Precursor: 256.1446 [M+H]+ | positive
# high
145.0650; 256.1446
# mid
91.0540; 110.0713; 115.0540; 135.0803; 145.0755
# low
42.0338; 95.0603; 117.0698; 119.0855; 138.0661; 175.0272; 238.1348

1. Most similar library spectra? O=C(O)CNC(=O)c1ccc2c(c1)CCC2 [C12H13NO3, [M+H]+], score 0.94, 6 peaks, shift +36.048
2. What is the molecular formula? C15H17N3O
3. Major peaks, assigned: 145.0650 C10H9O+; 117.0698 C9H9+; 115.0540 C9H7+; 110.0713 C5H8N3+; 95.0603 C5H7N2+; 91.0540 C7H7+
4. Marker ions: 91.0540 = benzyl/tropylium
5. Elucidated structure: Cc1n[nH]c(C)c1NC(=O)c1ccc2c(c1)CCC2
6. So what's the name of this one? N-(3,5-dimethyl-1H-pyrazol-4-yl)-2,3-dihydro-1H-indene-5-carboxamide
7. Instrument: Orbitrap ID-X
8. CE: stepped or merged NCE 20/45/60
